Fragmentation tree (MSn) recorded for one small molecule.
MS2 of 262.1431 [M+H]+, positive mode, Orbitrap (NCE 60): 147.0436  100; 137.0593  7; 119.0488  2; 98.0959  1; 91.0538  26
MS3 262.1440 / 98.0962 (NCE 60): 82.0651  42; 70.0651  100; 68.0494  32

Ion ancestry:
C15H20NO3+, minus C9H8O3 gives C6H12N+
Q: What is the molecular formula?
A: C15H19NO3
Q: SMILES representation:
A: O=C(c1ccc2c(c1)CCO2)N1CCCC(C)(O)C1
